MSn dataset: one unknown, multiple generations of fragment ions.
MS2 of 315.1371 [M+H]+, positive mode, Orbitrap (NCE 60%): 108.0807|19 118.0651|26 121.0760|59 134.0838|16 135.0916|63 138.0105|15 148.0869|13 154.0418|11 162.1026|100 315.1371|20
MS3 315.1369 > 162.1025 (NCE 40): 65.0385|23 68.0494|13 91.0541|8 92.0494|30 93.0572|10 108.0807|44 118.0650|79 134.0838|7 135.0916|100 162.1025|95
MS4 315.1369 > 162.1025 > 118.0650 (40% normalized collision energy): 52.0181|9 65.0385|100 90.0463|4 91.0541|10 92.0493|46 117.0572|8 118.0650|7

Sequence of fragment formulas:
C17H20ClN4+ -(C8H8ClN)-> C9H12N3+ -(CH4N2)-> C8H8N+
Formula	C17H19ClN4
Smiles	Clc1ccccc1N1CCN(c2cc(C3CC3)ncn2)CC1
